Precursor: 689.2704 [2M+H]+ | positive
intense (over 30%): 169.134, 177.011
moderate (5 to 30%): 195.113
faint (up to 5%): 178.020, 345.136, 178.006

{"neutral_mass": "344.1307", "formula": "C17H20N4O2S", "groups": "amide; lactam; piperidine; thiophene; pyrazole", "smiles": "O=C(c1c[nH]nc1-c1ccsc1)N1CCC(N2CCCC2=O)CC1", "name": "1-{1-[3-(thiophen-3-yl)-1H-pyrazole-4-carbonyl]piperidin-4-yl}pyrrolidin-2-one", "instrument": "Bruker timsTOF Pro 2", "collision_energy": "60 eV", "ccs": "254.7"}
